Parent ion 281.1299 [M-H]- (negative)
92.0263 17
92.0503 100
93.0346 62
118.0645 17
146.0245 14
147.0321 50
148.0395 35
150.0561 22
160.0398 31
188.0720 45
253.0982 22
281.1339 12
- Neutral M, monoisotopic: 282.1368
- Provide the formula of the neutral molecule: C17H18N2O2
- State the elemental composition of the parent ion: C17H17N2O2-
- Which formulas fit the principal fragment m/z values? 188.0720 C11H10NO2-, 148.0395 C8H6NO2-, 147.0321 C8H5NO2-, 93.0346 C6H5O-, 92.0503 C6H6N-
- Propose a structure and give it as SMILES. O=C(c1cccc(O)c1)N1CCC(Nc2ccccc2)C1
- Instrument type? Bruker timsTOF Pro 2
- Energy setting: 40 eV
- CCS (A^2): 175.5
